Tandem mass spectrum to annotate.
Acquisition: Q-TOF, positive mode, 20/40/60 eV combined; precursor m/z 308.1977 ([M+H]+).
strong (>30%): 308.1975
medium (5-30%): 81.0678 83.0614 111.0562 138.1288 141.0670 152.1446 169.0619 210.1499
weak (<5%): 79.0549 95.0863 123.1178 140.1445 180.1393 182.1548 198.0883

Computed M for [M+H]+: 308.1977 - 1.0073 = 307.1904
14 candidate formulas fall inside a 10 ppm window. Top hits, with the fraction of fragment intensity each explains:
C16H25N3O3 +2.7 ppm, 79%
C14H27F2N3S +3.4 ppm, 55%
C11H26ClN7O +5.5 ppm, 40%
C10H26N7O2P +6.1 ppm, 65%
C9H22FN9O2 +7.7 ppm, 56%
Record: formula C16H25N3O3; mass accuracy +2.7 ppm; RDBE 6; chosen by fragment support.
Product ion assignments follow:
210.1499 C12H20NO2+, loss of C4H6N2O
169.0619 C7H9N2O3+, loss of C9H17N
152.1446 C10H18N+, loss of C6H8N2O3
141.0670 C6H9N2O2+, loss of C10H17NO
111.0562 C5H7N2O+, loss of C11H19NO2
Our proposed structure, CCc1noc(COCC(=O)N2CC(C)(C)C3CCCC32)n1, matches the formula C16H25N3O3.
